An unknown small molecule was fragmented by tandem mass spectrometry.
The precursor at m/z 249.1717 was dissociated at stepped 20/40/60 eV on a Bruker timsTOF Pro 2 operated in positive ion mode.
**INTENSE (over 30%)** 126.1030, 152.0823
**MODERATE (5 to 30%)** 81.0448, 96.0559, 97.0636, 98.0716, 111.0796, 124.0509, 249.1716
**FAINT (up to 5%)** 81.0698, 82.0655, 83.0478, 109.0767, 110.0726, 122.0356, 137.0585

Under [M+H]+, neutral M equals 249.1717 - 1.0073 = 248.1644 Da.
6 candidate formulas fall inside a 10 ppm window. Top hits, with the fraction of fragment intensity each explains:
C10H21FN4O2 -1.7 ppm, 55%
C13H20N4O +2.9 ppm, 100%
C11H25N2O2P -3.8 ppm, 3%
Top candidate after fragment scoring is C13H20N4O at +2.9 ppm with RDBE 6.
Annotated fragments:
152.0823 C7H10N3O+, loss of C6H11N
126.1030 C6H12N3+, loss of C7H9NO
124.0509 C5H6N3O+, loss of C8H15N
110.0726 C5H8N3+, loss of C8H13NO
98.0716 C4H8N3+, loss of C9H13NO
96.0559 C4H6N3+, loss of C9H15NO
81.0448 C4H5N2+, loss of C9H16N2O
The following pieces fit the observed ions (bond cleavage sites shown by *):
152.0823 *C(=O)Nc1cc(CC)nn1C
126.1030 *Nc1cc(CC)nn1C
124.0509 *C(=O)Nc1cc(*)nn1C
98.0716 *Nc1cc(*)nn1C
Top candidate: 3-{bicyclo[3.1.0]hexan-3-yl}-1-(3-ethyl-1-methyl-1H-pyrazol-5-yl)urea, C13H20N4O, SMILES CCc1cc(NC(=O)NC2CC3CC3C2)n(C)n1
